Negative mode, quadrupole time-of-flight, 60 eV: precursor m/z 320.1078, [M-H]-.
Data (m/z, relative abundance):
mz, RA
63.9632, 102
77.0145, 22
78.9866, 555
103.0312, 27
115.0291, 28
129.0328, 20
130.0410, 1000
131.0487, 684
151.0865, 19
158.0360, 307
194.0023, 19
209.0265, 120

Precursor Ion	C15H18N3O3S-
Fragments	158.0360 C8H4N3O-; 130.0410 C7H4N3-; 78.9866 CH3O2S-; 63.9632 O2S-
Formula	C15H19N3O3S
Smiles	C1CCC(Cc2nc(-c3ccc(NS(C)(=O)=O)cc3)no2)C1
